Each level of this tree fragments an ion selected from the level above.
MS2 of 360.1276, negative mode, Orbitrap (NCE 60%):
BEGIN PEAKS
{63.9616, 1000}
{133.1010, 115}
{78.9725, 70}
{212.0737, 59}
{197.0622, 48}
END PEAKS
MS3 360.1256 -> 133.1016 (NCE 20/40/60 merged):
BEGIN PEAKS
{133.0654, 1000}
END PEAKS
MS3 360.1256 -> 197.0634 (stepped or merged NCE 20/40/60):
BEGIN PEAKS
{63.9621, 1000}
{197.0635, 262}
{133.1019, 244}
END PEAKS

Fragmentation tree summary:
C19H22NO4S- -(C9H9NO4S)-> C10H13-
C19H22NO4S- -(C9H9NO2)-> C10H13O2S-
ADDUCT: [M-H]-
FORMULA: C19H23NO4S
SMILES: Cc1cc(C)c(C)c(S(=O)(=O)NC(Cc2ccccc2)C(=O)O)c1C
